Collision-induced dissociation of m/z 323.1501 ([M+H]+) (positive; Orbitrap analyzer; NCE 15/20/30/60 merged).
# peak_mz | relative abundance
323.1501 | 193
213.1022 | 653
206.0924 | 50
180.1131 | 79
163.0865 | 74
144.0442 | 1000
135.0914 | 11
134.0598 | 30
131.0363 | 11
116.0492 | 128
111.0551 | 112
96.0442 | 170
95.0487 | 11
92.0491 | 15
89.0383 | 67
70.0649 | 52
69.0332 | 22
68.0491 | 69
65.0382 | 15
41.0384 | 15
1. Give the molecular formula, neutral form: C18H18N4O2
2. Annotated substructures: amide; benzene ring; indole; pyrrolidine
3. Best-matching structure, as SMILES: Cc1ccc(OC2CCN(C(=O)c3cc4ccccc4[nH]3)C2)nn1
